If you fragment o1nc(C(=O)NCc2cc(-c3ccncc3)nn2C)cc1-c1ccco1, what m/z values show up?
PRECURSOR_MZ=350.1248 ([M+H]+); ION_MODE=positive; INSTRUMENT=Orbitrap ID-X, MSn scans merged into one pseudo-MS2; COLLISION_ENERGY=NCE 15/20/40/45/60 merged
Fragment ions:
350.1243:64% "C18H16N5O3+"
215.0928:100% "C11H11N4O+"
173.0948:12% "C10H11N3+"
172.0868:74% "C10H10N3+"
145.0759:4%
130.0650:3%
105.0446:8%
79.0415:4% "C5H5N+"
